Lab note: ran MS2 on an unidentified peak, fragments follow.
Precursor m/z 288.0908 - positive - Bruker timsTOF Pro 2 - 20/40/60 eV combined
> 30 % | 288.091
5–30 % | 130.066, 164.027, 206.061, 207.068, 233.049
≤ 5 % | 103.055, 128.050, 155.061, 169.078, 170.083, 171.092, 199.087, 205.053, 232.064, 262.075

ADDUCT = [M+H]+
NEUTRAL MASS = 287.0825
PRECURSOR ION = C15H15ClN3O+
FRAGMENTS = 233.049 C12H10ClN2O+, 232.064 C12H11ClN3+, 207.068 C11H12ClN2+, 205.053 C11H10ClN2+, 199.087 C12H11N2O+, 171.092 C11H11N2+, 130.066 C9H8N+, 128.050 C9H6N+
FORMULA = C15H14ClN3O
RDBE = 10
GROUPS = amide, benzene ring, pyrazole, aryl chloride, alkyne
NAME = 4-(4-chloro-3,5-dimethyl-1H-pyrazol-1-yl)-N-(prop-2-yn-1-yl)benzamide
SMILES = C#CCNC(=O)c1ccc(-n2nc(C)c(Cl)c2C)cc1
